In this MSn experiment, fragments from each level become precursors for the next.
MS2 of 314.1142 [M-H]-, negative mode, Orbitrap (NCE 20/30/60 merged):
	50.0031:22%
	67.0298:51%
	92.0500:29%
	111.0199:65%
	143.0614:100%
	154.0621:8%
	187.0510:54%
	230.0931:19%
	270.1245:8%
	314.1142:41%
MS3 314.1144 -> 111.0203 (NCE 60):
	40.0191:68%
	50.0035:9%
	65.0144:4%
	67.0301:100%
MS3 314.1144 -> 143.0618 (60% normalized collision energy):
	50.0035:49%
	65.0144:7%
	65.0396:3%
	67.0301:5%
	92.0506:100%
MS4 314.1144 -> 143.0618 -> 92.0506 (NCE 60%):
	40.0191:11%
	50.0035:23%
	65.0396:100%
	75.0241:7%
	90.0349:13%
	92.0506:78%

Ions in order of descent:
C16H16N3O4- -(C7H9NO4)-> C9H7N2- -(C3HN)-> C6H6N-
FORMULA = C16H17N3O4
SMILES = O=C(O)CC1CN(C(=O)c2cncn2-c2ccccc2)CCO1
